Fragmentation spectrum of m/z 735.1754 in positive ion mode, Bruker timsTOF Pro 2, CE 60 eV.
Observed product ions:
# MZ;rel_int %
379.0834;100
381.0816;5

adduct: [2M+Na]+
formula: C19H17ClN2O3
